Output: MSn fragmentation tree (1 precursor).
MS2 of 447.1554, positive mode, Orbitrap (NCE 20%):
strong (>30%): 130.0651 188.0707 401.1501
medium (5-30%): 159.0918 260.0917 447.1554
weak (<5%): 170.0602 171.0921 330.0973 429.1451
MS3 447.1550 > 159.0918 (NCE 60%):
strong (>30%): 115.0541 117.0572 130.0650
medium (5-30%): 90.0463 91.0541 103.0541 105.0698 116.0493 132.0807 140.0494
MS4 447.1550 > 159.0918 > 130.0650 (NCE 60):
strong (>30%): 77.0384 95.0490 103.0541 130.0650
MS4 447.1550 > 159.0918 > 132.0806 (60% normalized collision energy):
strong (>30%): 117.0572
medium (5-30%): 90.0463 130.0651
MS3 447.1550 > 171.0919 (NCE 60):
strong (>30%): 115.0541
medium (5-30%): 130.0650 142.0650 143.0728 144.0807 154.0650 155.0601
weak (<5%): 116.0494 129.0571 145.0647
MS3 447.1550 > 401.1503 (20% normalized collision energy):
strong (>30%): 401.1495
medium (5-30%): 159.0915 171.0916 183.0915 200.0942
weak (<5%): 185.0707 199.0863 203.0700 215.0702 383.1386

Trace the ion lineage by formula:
C25H23N2O6+ -(C15H12O6)-> C10H11N2+ -(CH3N)-> C9H8N+
C25H23N2O6+ -(C15H12O6)-> C10H11N2+ -(CHN)-> C9H10N+
C25H23N2O6+ -(C14H12O6)-> C11H11N2+
C25H23N2O6+ -(CH2O2)-> C24H21N2O4+
Adduct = [M+H]+
Formula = C25H22N2O6
Class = Organic acids and derivatives > Carboxylic acids and derivatives > Amino acids, peptides, and analogues
Smiles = o1c(=O)c2c(c3ccc(OCC(=O)NC(Cc4c[nH]c5ccccc45)C(=O)O)cc13)CCC2
